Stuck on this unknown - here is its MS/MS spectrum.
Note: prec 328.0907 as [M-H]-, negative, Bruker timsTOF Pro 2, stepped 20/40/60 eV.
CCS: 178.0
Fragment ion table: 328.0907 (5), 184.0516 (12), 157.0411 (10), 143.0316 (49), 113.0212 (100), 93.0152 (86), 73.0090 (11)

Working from [M-H]-: M = 328.0907 + 1.0073 = 329.0980 Da.
63 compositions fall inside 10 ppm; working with C17H13F2N3O2 (+1.2 ppm; RDBE 12).
Candidate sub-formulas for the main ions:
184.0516 C10H6N3O-, loss of C7H6F2O
143.0316 C7H5F2O-, loss of C10H7N3O
113.0212 C6H3F2-, loss of C11H9N3O2
Putative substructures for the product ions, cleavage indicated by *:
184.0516 *C(=O)Nc1cnn(-c2ccccc2)c1
143.0316 *c1c(F)ccc(F)c1OC
113.0212 *c1c(F)ccc(F)c1*
These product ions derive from COc1c(F)ccc(F)c1C(=O)Nc1cnn(-c2ccccc2)c1, molecular formula C17H13F2N3O2.
